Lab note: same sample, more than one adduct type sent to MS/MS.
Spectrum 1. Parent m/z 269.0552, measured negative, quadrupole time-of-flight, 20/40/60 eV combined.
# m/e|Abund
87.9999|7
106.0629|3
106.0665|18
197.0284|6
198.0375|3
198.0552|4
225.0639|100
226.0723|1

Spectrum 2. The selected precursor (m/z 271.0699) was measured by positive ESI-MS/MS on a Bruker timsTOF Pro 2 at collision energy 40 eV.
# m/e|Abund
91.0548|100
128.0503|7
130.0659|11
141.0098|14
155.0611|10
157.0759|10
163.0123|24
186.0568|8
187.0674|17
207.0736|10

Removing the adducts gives 270.0625 from 269.0552 as [M-H]-; 270.0626 from 271.0699 as [M+H]+.
Q: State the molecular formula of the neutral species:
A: C12H9F3N2O2
Q: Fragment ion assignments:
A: from the [M-H]- precursor, 225.0639 C11H8F3N2-
Q: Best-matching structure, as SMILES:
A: Cc1cccc(-n2ncc(C(=O)O)c2C(F)(F)F)c1
